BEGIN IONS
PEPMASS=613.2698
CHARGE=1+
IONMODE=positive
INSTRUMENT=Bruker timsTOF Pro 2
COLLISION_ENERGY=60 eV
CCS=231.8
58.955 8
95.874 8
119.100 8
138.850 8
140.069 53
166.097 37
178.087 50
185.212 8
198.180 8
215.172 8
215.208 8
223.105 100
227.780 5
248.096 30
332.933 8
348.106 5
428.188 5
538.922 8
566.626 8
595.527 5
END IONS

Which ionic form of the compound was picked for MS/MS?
[2M+H]+
Write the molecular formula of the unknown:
C12H17F3N4O2
Unsaturation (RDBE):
5
Detected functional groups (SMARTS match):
amide; tertiary amine; piperazine; trifluoromethyl
Inferred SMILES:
Cc1nc(C(=O)N2CC(C)N(CC(F)(F)F)C(C)C2)no1
